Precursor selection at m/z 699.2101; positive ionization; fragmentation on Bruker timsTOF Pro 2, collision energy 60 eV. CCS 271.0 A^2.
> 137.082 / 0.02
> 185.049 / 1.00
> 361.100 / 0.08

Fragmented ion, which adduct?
[2M+Na]+
Deduce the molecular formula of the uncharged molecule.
C16H19FN2O3S
Report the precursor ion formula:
C32H38F2N4NaO6S2+
Can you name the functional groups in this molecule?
amide, benzene ring, aryl fluoride
Putative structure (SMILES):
CC(C)CNC(=O)CS(=O)Cc1coc(-c2cccc(F)c2)n1
